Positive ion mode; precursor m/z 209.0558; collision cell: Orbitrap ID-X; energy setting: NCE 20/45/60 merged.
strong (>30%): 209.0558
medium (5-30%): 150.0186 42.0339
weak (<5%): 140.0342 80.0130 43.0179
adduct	[M+H]+
formula	C9H8N2O4
groups	carboxylic acid; furan; pyrimidine
smiles	Cc1oc2ncn(C)c(=O)c2c1C(=O)O
